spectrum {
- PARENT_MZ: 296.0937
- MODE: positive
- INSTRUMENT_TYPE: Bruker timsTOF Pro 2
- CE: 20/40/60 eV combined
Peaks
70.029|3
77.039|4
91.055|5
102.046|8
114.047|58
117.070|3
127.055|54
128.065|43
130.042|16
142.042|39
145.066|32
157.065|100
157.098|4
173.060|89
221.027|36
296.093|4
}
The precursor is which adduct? [M+H]+
What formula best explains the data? C14H17NO4S
Elucidated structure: COc1ccc(S(=O)(=O)NC(C)CO)c2ccccc12
